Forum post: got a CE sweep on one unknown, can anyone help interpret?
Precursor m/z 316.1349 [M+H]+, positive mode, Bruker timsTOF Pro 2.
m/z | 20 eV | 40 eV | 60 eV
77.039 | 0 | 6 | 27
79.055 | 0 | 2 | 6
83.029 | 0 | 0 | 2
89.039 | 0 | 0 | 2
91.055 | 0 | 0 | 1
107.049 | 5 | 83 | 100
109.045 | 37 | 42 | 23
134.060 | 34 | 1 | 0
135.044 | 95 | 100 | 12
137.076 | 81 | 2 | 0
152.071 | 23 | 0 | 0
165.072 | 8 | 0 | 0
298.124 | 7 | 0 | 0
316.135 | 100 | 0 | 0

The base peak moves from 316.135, C18H19FNO3+, at the lowest energy to 107.049, C7H7O+, at the highest.
FRAGMENTS: 152.071 C8H10NO2+, 137.076 C9H10F+, 135.044 C8H7O2+, 134.060 C8H8NO+, 109.045 C7H6F+, 107.049 C7H7O+, 77.039 C6H5+
FORMULA: C18H18FNO3
SMILES: CC(Cc1cccc(F)c1)C(=O)NCc1ccc(C(=O)O)cc1
